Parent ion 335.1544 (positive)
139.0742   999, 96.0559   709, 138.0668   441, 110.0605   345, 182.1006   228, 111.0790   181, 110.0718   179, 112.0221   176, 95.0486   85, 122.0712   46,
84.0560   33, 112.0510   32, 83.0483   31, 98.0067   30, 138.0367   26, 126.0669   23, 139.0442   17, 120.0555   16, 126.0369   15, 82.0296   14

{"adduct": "[M+H]+", "formula": "C16H22N4O2S", "rdbe": "8", "smiles": "CCCC1CCc2c(sc(=O)n2Cc2nnc3n2CCOC3)C1", "instrument": "Bruker timsTOF Pro 2", "collision_energy": "60 eV", "ccs": "182.6"}
